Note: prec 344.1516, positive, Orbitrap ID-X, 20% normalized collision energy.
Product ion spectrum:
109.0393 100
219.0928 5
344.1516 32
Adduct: [M+H]+
Formula: C17H18FN5O2
Groups: amide, benzene ring, piperidine, pyrazole, aryl fluoride
Smiles: Cn1cc(C(=O)NC2CCN(c3nc4c(F)cccc4o3)CC2)cn1
